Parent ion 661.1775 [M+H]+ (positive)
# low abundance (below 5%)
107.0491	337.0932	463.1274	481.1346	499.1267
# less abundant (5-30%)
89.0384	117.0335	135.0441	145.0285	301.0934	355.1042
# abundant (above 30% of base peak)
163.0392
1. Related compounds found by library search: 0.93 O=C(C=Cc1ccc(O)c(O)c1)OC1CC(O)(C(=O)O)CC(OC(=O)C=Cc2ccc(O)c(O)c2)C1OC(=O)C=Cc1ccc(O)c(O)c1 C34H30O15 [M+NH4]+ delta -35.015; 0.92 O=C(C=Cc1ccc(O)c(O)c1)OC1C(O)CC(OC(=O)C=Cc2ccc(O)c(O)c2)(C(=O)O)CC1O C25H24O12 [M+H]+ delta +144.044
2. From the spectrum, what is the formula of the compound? C31H32O16
3. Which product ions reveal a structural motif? 163.0392 = caffeoyl acylium
4. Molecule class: Carboxylic acids and derivatives / Pentacarboxylic acids and derivatives
5. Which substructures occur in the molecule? carboxylic acid, ester, phenol, alcohol, benzene ring
6. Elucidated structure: CC(O)(CC(=O)O)CC(=O)OC1C(OC(=O)C=Cc2ccc(O)c(O)c2)CC(O)(C(=O)O)CC1OC(=O)C=Cc1ccc(O)c(O)c1
7. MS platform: Orbitrap ID-X
8. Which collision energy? NCE 15/20/60 merged
